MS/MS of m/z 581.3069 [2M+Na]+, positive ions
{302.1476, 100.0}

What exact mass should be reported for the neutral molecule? 279.1583. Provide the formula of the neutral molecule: C14H21N3O3. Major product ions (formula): 302.1476 C14H21N3NaO3+. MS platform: Bruker timsTOF Pro 2. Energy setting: 20 eV. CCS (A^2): 250.4.
